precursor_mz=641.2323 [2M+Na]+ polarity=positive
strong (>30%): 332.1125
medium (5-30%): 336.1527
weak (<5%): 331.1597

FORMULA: C15H19NO6
INSTRUMENT: Bruker timsTOF Pro 2
COLLISION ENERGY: 40 eV
CCS: 229.7
